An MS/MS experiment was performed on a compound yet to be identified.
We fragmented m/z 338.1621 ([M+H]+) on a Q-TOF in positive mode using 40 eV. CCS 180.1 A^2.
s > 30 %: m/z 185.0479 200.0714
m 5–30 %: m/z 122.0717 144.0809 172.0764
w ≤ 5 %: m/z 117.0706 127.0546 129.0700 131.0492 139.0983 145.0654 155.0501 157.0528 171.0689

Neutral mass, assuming [M+H]+: 338.1621 - 1.0073 = 337.1548 Da.
Accurate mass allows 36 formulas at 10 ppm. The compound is C18H19N5O2 (+2.8 ppm, 12 rings plus double bonds).
Observed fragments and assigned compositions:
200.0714 C12H10NO2+, loss of C6H10N4
172.0764 C11H10NO+, loss of C7H10N4O
155.0501 C11H7O+, loss of C7H13N5O
144.0809 C10H10N+, loss of C8H10N4O2
122.0717 C6H8N3+, loss of C12H12N2O2
Structural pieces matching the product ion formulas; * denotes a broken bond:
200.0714 *C(=O)c1c[nH]cc1-c1ccccc1OC
172.0764 *c1c[nH]cc1-c1ccccc1OC
144.0809 *c1ccccc1-c1c[nH]cc1*
122.0717 *CCNc1ncccn1
All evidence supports C18H19N5O2 with the connectivity COc1ccccc1-c1c[nH]cc1C(=O)NCCNc1ncccn1.
